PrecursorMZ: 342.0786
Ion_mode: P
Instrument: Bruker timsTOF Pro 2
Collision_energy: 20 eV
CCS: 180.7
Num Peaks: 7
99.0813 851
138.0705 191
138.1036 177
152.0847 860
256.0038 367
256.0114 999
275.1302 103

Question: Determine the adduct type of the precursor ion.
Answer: [M+H]+
Question: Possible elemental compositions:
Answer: C13H15F4NO3S (+1.3 ppm), C8H17Cl2N9S (+2.5 ppm), C7H18ClF2N5O4S (-6.7 ppm), C15H14ClF2N3O2 (-8.6 ppm), C13H15N3O6S (+9.3 ppm); 94 CHNOPSFCl formulas within 10 ppm
Question: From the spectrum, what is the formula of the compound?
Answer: C13H15F4NO3S
Question: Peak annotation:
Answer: 99.0813 C6H11O+
Question: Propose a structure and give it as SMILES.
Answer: O=S(=O)(NCC1CCCOC1)c1ccc(F)c(C(F)(F)F)c1
Question: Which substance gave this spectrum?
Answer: 4-fluoro-N-[(oxan-3-yl)methyl]-3-(trifluoromethyl)benzene-1-sulfonamide
